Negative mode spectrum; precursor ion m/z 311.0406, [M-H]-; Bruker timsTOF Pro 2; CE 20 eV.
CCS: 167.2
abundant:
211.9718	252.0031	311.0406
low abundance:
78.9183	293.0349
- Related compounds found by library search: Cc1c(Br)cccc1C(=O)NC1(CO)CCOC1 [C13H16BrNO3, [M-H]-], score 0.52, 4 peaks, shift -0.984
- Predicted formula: C13H17BrN2O2
- Top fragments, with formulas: 252.0031 C11H11BrNO-; 211.9718 C8H7BrNO-; 78.9183 Br-
- List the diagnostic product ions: 78.9183 = bromide
- Total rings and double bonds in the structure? 6
- Identify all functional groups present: amide, benzene ring, aryl bromide
- Structure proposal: Cc1cc(Br)cc(C(=O)NC(C)(C)CC(N)=O)c1
- Give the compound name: 3-[(3-bromo-5-methylphenyl)formamido]-3-methylbutanamide
